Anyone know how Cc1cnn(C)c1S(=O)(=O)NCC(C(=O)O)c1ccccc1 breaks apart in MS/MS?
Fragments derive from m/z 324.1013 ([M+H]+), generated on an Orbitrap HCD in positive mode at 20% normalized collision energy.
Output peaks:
188.0488:999 278.0959:683 159.0222:467 97.0759:463 324.1008:188 119.0729:87 118.0651:53 147.0915:49 182.0268:41 177.0329:38 131.0489:37 98.0962:35 91.0539:26 185.1074:25 199.1229:22
